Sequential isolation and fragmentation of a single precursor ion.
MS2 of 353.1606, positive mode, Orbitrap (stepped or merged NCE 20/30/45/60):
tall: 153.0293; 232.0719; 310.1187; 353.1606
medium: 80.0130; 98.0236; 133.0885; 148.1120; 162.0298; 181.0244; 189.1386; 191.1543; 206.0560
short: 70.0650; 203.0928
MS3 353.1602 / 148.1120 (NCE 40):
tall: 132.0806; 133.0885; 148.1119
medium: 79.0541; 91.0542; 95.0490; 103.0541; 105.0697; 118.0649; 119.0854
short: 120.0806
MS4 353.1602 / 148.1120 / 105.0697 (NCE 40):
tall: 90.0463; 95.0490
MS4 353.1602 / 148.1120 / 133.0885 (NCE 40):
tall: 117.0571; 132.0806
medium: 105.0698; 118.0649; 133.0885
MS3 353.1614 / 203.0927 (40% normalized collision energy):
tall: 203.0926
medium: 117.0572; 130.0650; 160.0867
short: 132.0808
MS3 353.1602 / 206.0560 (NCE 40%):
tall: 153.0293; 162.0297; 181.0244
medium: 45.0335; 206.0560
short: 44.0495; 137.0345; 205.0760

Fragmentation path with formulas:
C19H21N4O3+, minus C9H7N3O3 gives C10H14N+, minus C2H5N gives C8H9+
C19H21N4O3+, minus C9H7N3O3 gives C10H14N+, minus CH3 gives C9H11N+
C19H21N4O3+, minus C9H10O2 gives C10H11N4O+
C19H21N4O3+, minus C10H13N gives C9H8N3O3+
1. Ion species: [M+H]+
2. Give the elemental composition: C19H20N4O3
3. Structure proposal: Cc1cccc(N2CCN(C(=O)c3ccc4oc(=O)[nH]c4n3)CC2)c1C
